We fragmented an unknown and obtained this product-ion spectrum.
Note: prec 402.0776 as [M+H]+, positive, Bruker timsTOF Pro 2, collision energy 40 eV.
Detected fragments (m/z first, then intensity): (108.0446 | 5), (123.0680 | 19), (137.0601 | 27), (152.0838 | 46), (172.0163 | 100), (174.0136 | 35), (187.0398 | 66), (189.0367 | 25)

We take [M+H]+, so the intact neutral weighs 402.0776 - 1.0073 = 401.0703 Da.
Formula: C17H20ClNO6S, +0.8 ppm, RDBE 8 (one of 205 candidates at 10 ppm).
My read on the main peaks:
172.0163 C7H7ClNO2+, loss of C10H14O4S
137.0601 C8H9O2+, loss of C9H12ClNO4S
123.0680 C7H9NO+, loss of C10H12ClO5S
It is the C17H20ClNO6S compound drawn as COc1cc(S(=O)(=O)Nc2cc(OC)c(Cl)cc2OC)c(OC)cc1C.
